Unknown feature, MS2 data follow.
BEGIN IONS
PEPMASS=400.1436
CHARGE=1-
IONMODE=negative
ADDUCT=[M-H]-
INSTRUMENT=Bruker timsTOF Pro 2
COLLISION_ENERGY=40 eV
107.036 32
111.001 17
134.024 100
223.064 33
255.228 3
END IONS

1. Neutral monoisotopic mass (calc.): 401.1506
2. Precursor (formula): C21H23ClN3O3-
3. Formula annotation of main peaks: 223.064 C11H12ClN2O-, 134.024 C7H4NO2-, 111.001 C6H4Cl-
4. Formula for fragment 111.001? C6H4Cl-
5. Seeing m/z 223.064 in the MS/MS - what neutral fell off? C10H11NO2
6. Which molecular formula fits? C21H24ClN3O3
7. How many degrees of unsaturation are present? 11
8. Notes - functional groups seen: amide, methoxy, tertiary amine, benzene ring, piperazine, aryl chloride
9. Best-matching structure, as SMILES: c1cc(Cl)ccc1C(=O)N1CCN(CCC(=O)Nc2ccccc2OC)CC1
